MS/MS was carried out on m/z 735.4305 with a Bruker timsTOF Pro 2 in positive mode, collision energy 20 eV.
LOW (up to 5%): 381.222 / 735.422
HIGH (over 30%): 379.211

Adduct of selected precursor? [2M+Na]+. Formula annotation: C20H28N4O2. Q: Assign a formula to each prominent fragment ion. 379.211 C20H28N4NaO2+.
